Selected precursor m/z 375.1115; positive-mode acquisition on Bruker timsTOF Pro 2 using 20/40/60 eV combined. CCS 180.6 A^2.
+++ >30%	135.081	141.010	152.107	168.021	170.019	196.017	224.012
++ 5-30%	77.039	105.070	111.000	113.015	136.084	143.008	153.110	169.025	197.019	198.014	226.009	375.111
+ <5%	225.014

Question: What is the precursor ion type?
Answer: [M+H]+
Question: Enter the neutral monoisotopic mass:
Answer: 374.1033
Question: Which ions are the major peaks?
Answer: 196.017 C9H7ClNO2+; 168.021 C8H7ClNO+; 152.107 C9H14NO+; 141.010 C7H6ClO+; 135.081 C9H11O+
Question: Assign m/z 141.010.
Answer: C7H6ClO+
Question: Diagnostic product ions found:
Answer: 77.039 = phenyl
Question: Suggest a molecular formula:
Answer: C19H19ClN2O4
Question: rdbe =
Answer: 11
Question: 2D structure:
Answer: COc1ccccc1CCNC(=O)CN1C(=O)COc2ccc(Cl)cc21
